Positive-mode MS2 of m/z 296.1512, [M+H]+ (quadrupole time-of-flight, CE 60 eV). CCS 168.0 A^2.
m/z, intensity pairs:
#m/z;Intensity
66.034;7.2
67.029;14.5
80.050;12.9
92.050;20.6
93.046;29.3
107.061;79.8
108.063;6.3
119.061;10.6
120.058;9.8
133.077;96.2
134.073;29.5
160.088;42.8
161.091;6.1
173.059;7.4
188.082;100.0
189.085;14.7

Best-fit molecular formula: C16H17N5O. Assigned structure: Cc1ccc(NC(=O)c2c(C)nn3c(C)cc(C)nc23)nc1.
